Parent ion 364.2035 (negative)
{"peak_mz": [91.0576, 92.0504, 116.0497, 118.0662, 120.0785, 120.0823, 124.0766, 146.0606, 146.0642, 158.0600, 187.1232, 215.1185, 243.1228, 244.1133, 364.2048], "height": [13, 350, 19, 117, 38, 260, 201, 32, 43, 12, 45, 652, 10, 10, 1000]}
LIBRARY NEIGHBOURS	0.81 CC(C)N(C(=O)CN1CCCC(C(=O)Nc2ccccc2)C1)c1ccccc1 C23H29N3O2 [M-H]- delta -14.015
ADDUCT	[M-H]-
CANDIDATE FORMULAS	C15H27N9S (-0.6 ppm), C22H27N3O2 (+1.2 ppm), C17H28ClN7 (+3.6 ppm), C17H33FNO4P (-6.4 ppm); 35 CHNOPSFCl formulas within 10 ppm
FORMULA	C22H27N3O2
FRAGMENTS	215.1185 C13H15N2O-; 120.0823 C8H10N-; 92.0504 C6H6N-
GROUPS	amide, tertiary amine, benzene ring, piperidine
SMILES	CCN(C(=O)CN1CCCC(C(=O)Nc2ccccc2)C1)c1ccccc1
INSTRUMENT	Bruker timsTOF Pro 2
COLLISION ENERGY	20/40/60 eV combined
CCS	185.7
